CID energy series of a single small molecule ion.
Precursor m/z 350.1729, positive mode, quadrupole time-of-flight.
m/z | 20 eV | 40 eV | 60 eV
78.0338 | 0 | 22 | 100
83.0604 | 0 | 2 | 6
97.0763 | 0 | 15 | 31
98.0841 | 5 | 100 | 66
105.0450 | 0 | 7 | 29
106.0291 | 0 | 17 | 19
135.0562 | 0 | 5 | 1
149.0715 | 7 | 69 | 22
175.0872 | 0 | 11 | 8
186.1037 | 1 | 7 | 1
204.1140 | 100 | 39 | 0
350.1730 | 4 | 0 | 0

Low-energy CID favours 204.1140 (C11H14N3O+), whereas high-energy CID favours 78.0338 (C5H4N+).
Which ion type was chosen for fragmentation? [M+H]+. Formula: C18H19N7O. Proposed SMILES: O=C(c1ccccn1)N1CCN(Cc2nnnn2-c2ccccc2)CC1.
